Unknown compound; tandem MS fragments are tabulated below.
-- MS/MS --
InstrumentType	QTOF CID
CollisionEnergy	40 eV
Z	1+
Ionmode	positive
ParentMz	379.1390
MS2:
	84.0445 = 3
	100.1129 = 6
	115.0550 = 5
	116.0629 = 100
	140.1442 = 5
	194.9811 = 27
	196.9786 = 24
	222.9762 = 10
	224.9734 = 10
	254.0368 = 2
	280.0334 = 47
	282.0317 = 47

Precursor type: [M+H]+. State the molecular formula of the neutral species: C19H27BrN2O. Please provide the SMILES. CC1CCN(C(C)CNC(=O)C2(c3cccc(Br)c3)CC2)CC1.
